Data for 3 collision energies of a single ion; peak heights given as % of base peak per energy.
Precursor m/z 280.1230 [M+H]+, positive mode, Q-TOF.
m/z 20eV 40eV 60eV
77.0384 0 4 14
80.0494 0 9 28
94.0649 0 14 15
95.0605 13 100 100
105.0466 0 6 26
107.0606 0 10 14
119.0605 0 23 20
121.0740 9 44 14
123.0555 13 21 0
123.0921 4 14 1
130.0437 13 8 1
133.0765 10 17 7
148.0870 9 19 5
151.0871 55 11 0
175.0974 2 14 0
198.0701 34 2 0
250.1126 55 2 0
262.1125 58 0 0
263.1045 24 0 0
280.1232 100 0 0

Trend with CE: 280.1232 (C12H18N5OS+) dominant early, 95.0605 (C5H7N2+) dominant late.
Peak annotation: 262.1125 C12H16N5S+, 250.1126 C11H16N5S+, 198.0701 C8H12N3OS+, 151.0871 C8H11N2O+, 148.0870 C8H10N3+, 133.0765 C8H9N2+, 130.0437 C4H8N3S+, 123.0921 C7H11N2+. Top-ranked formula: C12H17N5OS. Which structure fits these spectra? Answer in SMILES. CCc1nsc(NC2CCOC2c2cnn(C)c2)n1.
